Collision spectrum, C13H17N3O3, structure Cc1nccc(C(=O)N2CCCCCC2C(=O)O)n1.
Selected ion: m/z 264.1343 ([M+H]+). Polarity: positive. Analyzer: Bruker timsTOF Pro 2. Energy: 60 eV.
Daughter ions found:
70.0297: 2.8
78.0353: 7.0
79.0295: 5.8
80.0508: 3.6
93.0456: 30.2
94.0535: 20.3
95.0612: 100.0
96.0811: 3.8
98.0978: 14.9
111.0567: 6.7
121.0773: 5.1
134.0708: 3.0
Ion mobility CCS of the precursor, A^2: 163.6
